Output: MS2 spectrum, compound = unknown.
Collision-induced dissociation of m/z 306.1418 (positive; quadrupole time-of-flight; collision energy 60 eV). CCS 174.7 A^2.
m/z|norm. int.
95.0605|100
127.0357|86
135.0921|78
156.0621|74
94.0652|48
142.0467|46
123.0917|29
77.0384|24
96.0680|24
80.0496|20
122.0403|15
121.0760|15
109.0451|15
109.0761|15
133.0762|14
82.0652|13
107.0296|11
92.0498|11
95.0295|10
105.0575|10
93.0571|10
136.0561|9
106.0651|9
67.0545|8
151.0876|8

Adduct [M+H]+ -> M = 306.1418 - 1.0073 = 305.1345 Da
Mass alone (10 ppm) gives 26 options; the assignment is C16H17F2N3O, error +1.8 ppm, RDBE 9.
How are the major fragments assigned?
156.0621 C8H8F2N+, loss of C8H10N2O
142.0467 C7H6F2N+, loss of C9H12N2O
135.0921 C8H11N2+, loss of C8H7F2NO
127.0357 C7H5F2+, loss of C9H13N3O
123.0917 C7H11N2+, loss of C9H7F2NO
96.0680 C5H8N2+, loss of C11H10F2NO
95.0605 C5H7N2+, loss of C11H11F2NO
94.0652 C6H8N+, loss of C10H10F2N2O
77.0384 C6H5+, loss of C10H13F2N3O; phenyl
Our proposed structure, Cc1ncc2n1CC(C(=O)Nc1cccc(C(F)F)c1)CC2, matches the formula C16H17F2N3O.
